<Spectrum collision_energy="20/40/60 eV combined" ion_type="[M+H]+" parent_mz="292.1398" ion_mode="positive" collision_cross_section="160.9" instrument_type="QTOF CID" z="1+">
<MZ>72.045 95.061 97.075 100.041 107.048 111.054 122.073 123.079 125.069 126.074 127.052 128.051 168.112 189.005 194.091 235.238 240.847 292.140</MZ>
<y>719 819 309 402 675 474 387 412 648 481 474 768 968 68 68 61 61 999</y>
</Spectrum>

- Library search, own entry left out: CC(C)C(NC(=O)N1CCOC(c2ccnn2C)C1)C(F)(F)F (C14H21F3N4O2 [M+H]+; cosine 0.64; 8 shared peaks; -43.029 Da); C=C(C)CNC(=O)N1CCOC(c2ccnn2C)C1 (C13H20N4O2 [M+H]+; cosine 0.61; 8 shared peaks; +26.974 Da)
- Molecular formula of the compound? C13H17N5O3
- Fragment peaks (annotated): 100.041 C4H6NO2+; 95.061 C5H7N2+; 72.045 C3H6NO+
- double_bond_equivalents: 8
- Functional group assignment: urea, morpholine, pyrazole
- Tentative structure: Cn1nccc1C1CN(C(=O)NCc2ccon2)CCO1
